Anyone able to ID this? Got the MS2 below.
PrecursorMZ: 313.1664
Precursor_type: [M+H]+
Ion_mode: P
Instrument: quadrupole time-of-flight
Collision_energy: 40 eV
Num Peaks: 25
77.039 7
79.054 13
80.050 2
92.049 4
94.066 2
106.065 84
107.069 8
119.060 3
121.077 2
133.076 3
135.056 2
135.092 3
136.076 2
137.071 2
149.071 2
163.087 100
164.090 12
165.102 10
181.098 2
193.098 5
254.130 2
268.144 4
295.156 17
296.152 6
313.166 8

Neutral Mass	312.1586
Fragments	295.156 C17H19N4O+, 165.102 C9H13N2O+, 163.087 C9H11N2O+, 106.065 C7H8N+, 77.039 C6H5+
Formula	C17H20N4O2
Rdbe	10
Smiles	Cc1cccc(CNC(=O)c2cc(N3CCOCC3)ccn2)n1
